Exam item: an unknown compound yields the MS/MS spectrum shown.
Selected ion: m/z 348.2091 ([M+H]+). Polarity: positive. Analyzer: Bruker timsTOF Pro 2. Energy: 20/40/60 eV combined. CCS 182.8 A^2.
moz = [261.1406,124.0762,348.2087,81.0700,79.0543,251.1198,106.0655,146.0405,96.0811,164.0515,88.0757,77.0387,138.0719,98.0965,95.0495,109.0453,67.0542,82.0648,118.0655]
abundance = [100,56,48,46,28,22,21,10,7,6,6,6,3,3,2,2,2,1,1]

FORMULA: C19H26FN3O2
NAME: N-[2-(2-fluorophenyl)-2-(morpholin-4-yl)ethyl]-3-azabicyclo[4.1.0]heptane-3-carboxamide
SMILES: O=C(NCC(c1ccccc1F)N1CCOCC1)N1CCC2CC2C1
